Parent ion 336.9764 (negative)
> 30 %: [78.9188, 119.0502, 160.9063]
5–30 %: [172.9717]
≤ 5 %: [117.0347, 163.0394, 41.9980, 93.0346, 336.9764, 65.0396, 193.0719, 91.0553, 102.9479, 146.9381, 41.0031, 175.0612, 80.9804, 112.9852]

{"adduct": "[M-H]-", "formula": "C12H11BrN4OS", "rdbe": "9", "smiles": "O=C(NC1CN(c2cnccn2)C1)c1cc(Br)cs1", "instrument": "Orbitrap ID-X, MSn scans merged into one pseudo-MS2", "collision_energy": "stepped or merged NCE 20/30/40/60"}
